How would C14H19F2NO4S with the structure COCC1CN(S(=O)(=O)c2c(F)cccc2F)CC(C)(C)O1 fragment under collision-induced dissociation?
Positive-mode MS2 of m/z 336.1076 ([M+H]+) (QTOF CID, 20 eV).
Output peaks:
over 30% at m/z 159.1259 [C8H17NO2+].
5 to 30% at m/z 84.0811 [C5H10N+], 158.1181 [C8H16NO2+], 206.0093 [C7H6F2NO2S+].
up to 5% at m/z 176.9824 [C6H3F2O2S+], 336.1083 [C14H20F2NO4S+].
